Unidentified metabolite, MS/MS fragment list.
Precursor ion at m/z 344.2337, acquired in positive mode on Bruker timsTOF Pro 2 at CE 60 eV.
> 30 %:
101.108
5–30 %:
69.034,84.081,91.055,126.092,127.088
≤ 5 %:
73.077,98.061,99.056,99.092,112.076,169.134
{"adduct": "[M+H]+", "formula": "C20H29N3O2", "smiles": "CCC(Cc1ccccc1)NC(=O)N1CCCN(C(=O)C2CC2)CC1", "name": "4-cyclopropanecarbonyl-N-(1-phenylbutan-2-yl)-1,4-diazepane-1-carboxamide"}
